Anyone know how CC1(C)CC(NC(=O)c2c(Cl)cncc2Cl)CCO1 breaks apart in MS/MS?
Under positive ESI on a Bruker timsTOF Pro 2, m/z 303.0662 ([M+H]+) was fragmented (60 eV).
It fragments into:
strong (>30%): 109.980 111.995 118.945 145.956 173.952
medium (5-30%): 67.055 69.070 76.019 95.086 99.993 113.004 147.974
CCS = 161.5
